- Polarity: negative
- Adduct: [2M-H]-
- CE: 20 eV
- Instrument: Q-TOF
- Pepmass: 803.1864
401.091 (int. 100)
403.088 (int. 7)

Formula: C20H19ClN2O5
